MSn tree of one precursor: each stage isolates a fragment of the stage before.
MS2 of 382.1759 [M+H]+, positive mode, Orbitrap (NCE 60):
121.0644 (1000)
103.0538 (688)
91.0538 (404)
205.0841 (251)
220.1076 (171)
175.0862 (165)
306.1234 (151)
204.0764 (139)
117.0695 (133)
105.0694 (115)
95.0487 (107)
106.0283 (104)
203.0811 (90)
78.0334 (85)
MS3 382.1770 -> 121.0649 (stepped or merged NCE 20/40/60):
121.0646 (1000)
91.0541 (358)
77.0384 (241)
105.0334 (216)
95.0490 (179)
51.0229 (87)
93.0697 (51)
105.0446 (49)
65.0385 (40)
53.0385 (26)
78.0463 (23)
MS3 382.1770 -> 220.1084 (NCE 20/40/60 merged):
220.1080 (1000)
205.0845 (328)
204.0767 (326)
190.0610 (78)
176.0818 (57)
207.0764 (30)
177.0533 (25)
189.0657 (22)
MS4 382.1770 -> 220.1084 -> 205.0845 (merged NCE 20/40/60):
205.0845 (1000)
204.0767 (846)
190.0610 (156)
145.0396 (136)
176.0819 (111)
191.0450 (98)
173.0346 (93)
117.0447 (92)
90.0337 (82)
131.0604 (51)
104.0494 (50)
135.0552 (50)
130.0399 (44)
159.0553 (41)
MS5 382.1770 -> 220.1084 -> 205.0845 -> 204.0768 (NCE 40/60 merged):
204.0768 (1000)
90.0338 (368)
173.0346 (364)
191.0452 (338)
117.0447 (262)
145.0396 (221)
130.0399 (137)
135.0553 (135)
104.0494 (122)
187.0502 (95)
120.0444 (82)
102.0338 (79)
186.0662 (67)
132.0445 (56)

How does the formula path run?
C21H24N3O4+ -(C13H15N3O3)-> C8H9O+
C21H24N3O4+ -(C10H10O2)-> C11H14N3O2+ -(CH3)-> C10H11N3O2+ -(H)-> C10H10N3O2+
{"formula": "C21H23N3O4", "name": "EiM08-20111", "smiles": "COC(=O)C(Cc1ccccc1)NC(=O)c1cc(C(C)C)nc2onc(C)c12"}
